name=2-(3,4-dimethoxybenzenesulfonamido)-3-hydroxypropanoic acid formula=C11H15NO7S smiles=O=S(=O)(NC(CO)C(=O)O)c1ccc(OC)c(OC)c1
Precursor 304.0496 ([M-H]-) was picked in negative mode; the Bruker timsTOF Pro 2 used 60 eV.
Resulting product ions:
mz,intensity,formula
63.964,5,O2S-
93.034,8,C6H5O-
107.014,100,
121.030,22,C7H5O2-
122.025,12,
122.038,63,C7H6O2-
123.008,11,
137.061,5,C8H9O2-
138.031,3,
CCS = 163.8
